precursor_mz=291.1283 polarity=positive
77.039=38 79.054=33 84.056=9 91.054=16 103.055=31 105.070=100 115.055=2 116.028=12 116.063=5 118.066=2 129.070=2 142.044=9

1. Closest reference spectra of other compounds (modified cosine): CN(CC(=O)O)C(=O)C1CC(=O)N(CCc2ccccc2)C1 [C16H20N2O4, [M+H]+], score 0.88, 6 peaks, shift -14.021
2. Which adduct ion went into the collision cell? [M+H]+
3. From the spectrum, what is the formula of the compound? C14H18N4OS
4. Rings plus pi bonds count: 8
5. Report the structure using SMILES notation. CC(Sc1nncn1C)C(=O)NCCc1ccccc1
6. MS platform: Bruker timsTOF Pro 2
7. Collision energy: 60 eV
8. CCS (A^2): 166.0
